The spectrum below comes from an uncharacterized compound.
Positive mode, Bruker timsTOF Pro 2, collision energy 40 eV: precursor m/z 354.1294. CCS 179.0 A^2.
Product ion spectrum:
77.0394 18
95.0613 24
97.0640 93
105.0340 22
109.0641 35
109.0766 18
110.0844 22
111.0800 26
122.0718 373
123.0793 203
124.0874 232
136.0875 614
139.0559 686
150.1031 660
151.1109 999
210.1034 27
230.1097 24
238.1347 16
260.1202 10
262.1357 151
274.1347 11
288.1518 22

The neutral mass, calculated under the [M+H]+ assumption, is 354.1294 - 1.0073 = 353.1221 Da.
Of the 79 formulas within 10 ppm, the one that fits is C16H20FN3O3S (+3.3 ppm, RDBE 8).
So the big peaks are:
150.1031 C8H12N3+, loss of C8H9FO3S
139.0559 C8H8FO+, loss of C8H13N3O2S
136.0875 C7H10N3+, loss of C9H11FO3S
124.0874 C6H10N3+, loss of C10H11FO3S
123.0793 C8H11O+, loss of C8H10FN3O2S
122.0718 C6H8N3+, loss of C10H13FO3S
109.0641 C7H9O+, loss of C9H12FN3O2S
With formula C16H20FN3O3S, the structure that explains the spectrum is COc1ccc(CS(=O)(=O)Cc2nnc(C3CCC3)n2C)cc1F.
